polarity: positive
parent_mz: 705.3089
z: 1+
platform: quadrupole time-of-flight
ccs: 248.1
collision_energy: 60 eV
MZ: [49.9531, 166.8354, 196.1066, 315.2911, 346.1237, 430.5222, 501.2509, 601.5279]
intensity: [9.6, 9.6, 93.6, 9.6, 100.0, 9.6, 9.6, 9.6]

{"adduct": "[2M+Na]+", "formula": "C16H19N7O2", "name": "(2R,6R)-2-methyl-6-(5-methyl-1,3,4-oxadiazol-2-yl)-4-[(1-phenyl-1H-1,2,3,4-tetrazol-5-yl)methyl]morpholine", "smiles": "Cc1nnc(C2CN(Cc3nnnn3-c3ccccc3)CC(C)O2)o1"}
